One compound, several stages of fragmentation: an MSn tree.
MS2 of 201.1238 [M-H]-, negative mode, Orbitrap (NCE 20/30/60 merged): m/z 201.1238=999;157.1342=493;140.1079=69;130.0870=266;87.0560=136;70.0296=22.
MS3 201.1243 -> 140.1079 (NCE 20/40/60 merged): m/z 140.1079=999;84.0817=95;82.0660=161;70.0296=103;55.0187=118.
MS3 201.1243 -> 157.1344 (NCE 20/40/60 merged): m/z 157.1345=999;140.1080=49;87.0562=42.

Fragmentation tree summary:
C9H17N2O3- -(CH3NO2)-> C8H14NO-
C9H17N2O3- -(CO2)-> C8H17N2O-
FORMULA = C9H18N2O3
CLASS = Carboxylic acids and derivatives / Amino acids, peptides, and analogues
SMILES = CC(C)CC(NC(=O)C(C)N)C(=O)O
NAME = l-alanyl-l-leucine
